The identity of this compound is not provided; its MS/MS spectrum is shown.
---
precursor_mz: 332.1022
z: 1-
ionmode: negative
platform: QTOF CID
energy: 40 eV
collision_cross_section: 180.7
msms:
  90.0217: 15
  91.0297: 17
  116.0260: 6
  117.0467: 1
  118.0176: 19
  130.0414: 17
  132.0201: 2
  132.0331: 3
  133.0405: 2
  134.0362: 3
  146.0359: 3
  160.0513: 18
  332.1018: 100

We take [M-H]-, so the intact neutral weighs 332.1022 + 1.0073 = 333.1095 Da.
With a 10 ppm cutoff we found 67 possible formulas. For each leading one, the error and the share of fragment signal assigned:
C12H12FN9O2 -1.0 ppm, 100%
C17H14F3N3O +1.7 ppm, 100%
C15H11N9O +2.5 ppm, 100%
The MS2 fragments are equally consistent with C17H14F3N3O and with C15H11N9O; C17H14F3N3O is the formula (+1.7 ppm, RDBE 11).
Annotated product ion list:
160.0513 C8H6N3O-, loss of C9H7F3
146.0359 C7H4N3O-, loss of C10H9F3
132.0331 C7H4N2O-, loss of C10H9F3N
130.0414 C7H4N3-, loss of C10H9F3O
118.0176 C6H2N2O-, loss of C11H11F3N
91.0297 C5H3N2-, loss of C12H10F3NO
90.0217 C5H2N2-, loss of C12H11F3NO
Q: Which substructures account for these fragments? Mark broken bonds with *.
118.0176 *C(=O)c1c[nH]c(C#N)c1
91.0297 *c1c[nH]c(C#N)c1
90.0217 *c1c[nH]c(C#N)c1
The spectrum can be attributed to 4-{3-[3-(trifluoromethyl)phenyl]pyrrolidine-1-carbonyl}-1H-pyrrole-2-carbonitrile, C17H14F3N3O, N#Cc1cc(C(=O)N2CCC(c3cccc(C(F)(F)F)c3)C2)c[nH]1.
Stereoisomers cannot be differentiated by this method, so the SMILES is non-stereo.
